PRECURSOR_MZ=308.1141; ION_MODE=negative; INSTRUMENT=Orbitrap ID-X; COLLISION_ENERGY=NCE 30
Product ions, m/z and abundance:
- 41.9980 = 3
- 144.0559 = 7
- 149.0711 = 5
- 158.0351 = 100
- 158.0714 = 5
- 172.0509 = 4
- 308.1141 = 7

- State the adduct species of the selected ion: [M-H]-
- Monoisotopic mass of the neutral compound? 309.1226
- Candidate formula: C16H15N5O2
- Label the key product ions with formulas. 158.0714 C9H8N3-, 158.0351 C8H4N3O-, 144.0559 C8H6N3-
- Identify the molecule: 6-[4-(2-Methoxypyridin-4-yl)-3-oxopiperazin-1-yl]pyridine-3-carbonitrile
- Predicted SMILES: c1c(N2CCN(c3ccc(C#N)cn3)CC2=O)ccnc1OC
